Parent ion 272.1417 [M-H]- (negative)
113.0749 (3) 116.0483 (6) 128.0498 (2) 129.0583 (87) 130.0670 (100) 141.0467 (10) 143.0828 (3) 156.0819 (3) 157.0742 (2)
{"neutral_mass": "273.1477", "formula": "C15H19N3O2", "smiles": "c1ccc2cc[nH]c2c1CN1CCOC(C)C1C(N)=O", "name": "(2R,3S)-4-[(1H-indol-7-yl)methyl]-2-methylmorpholine-3-carboxamide", "instrument": "Bruker timsTOF Pro 2", "collision_energy": "60 eV", "ccs": "160.6"}
